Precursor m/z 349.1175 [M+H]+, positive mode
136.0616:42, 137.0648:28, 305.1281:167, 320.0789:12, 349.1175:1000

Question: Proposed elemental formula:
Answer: C20H16N2O4
Question: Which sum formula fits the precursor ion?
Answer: C20H17N2O4+
Question: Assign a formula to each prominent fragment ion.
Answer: 305.1281 C19H17N2O2+
Question: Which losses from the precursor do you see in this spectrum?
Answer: CO2 (carbon dioxide) to 305.1281
Question: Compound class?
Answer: Alkaloids and derivatives / Camptothecins
Question: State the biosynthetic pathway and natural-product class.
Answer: Alkaloids; Tryptophan alkaloids; Pyrroloquinoline alkaloids
Question: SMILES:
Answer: CCC1(O)C(=O)OCc2c1cc1n(c2=O)Cc2cc3ccccc3nc2-1
Question: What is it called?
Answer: camptothecin
Question: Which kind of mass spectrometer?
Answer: Orbitrap ID-X
Question: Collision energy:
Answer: NCE 20
